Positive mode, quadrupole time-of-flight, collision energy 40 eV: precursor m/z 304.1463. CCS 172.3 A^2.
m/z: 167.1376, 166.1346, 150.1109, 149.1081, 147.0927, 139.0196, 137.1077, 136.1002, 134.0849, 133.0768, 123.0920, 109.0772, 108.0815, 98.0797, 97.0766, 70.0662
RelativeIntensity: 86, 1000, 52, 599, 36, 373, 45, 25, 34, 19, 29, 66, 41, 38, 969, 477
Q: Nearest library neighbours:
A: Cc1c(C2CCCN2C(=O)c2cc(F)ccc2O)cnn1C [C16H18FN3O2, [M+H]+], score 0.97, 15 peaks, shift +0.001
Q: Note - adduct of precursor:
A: [M+H]+
Q: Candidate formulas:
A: C16H18FN3O2 (+2.4 ppm), C14H23FNO3P (-3.1 ppm), C19H17N3O (+6.1 ppm), C11H18F5N3O (+6.7 ppm), C12H24ClF2NO3 (-7.4 ppm); 27 CHNOPSFCl formulas within 10 ppm
Q: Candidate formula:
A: C16H18FN3O2
Q: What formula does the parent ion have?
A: C16H19FN3O2+
Q: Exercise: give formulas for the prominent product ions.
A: 139.0196 C7H4FO2+; 137.1077 C8H13N2+; 97.0766 C5H9N2+; 70.0662 C4H8N+
Q: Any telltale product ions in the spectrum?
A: 70.0662 = pyrrolinium (proline/pyrrolidine immonium)
Q: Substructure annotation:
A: amide; phenol; benzene ring; pyrrolidine; pyrazole; aryl fluoride
Q: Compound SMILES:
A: Cc1c(C2CCCN2C(=O)c2c(O)cccc2F)cnn1C
Q: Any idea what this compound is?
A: 2-[2-(1,5-dimethyl-1H-pyrazol-4-yl)pyrrolidine-1-carbonyl]-3-fluorophenol
